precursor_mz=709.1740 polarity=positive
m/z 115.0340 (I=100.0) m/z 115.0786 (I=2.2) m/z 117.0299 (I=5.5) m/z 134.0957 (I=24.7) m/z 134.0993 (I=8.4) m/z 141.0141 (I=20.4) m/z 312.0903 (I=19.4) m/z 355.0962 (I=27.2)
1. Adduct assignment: [2M+H]+
2. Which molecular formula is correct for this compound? C14H18N4O3S2
3. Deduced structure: Cc1cnc(NC(=O)NCc2ccc(S(=O)(=O)N(C)C)cc2)s1
4. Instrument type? Bruker timsTOF Pro 2
5. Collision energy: 60 eV
6. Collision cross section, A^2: 241.2
